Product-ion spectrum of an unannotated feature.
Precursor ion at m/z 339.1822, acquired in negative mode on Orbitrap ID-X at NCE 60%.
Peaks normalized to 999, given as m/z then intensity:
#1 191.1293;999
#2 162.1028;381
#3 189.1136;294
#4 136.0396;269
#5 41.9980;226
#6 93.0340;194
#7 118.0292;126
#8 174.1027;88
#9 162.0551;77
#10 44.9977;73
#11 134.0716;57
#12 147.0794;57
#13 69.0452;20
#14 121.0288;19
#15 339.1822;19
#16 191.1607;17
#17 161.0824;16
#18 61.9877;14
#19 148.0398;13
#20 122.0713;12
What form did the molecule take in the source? [M-H]-
Give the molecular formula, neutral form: C19H24N4O2
Tentative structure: CCOc1ccccc1C(=O)N1CCC(c2nc(C3CC3)n[nH]2)CC1
So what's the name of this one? 4-(5-CYCLOPROPYL-4H-1,2,4-TRIAZOL-3-YL)-1-(2-ETHOXYBENZOYL)PIPERIDINE
